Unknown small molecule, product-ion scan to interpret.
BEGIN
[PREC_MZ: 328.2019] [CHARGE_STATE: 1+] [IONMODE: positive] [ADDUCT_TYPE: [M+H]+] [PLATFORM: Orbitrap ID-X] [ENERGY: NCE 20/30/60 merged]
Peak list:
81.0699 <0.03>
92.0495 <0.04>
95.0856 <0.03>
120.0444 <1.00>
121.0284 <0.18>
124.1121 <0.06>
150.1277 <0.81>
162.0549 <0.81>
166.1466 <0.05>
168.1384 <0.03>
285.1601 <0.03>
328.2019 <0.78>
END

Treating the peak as [M+H]+ leaves a neutral of 328.2019 - 1.0073 = 327.1946 Da.
Mass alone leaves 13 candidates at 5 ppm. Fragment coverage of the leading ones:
C19H25N3O2 -0.2 ppm, 100%
C12H25N9S -2.3 ppm, 34%
C16H26FN3O3 -3.7 ppm, 73%
C12H22FN9O +4.6 ppm, 67%
Assigned: C19H25N3O2; ppm error -0.2; rings + double bonds 9.
Annotated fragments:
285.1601 C17H21N2O2+, loss of C2H5N
166.1466 C10H18N2+, loss of C9H8NO2
162.0549 C9H8NO2+, loss of C10H18N2
150.1277 C10H16N+, loss of C9H10N2O2
124.1121 C8H14N+, loss of C11H12N2O2
120.0444 C7H6NO+, loss of C12H20N2O
95.0856 C7H11+, loss of C12H15N3O2
92.0495 C6H6N+, loss of C13H20N2O2
81.0699 C6H9+, loss of C13H17N3O2
Proposed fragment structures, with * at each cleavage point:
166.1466 *N1CC(N2CC3CCCC3C2)C1
162.0549 *C(=O)c1ccc(NC(C)=O)cc1
150.1277 *CC(C*)N1CC2CCCC2C1
124.1121 *C(*)N1CC2CCCC2C1
Spectrum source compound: CC(=O)Nc1ccc(C(=O)N2CC(N3CC4CCCC4C3)C2)cc1, C19H25N3O2.
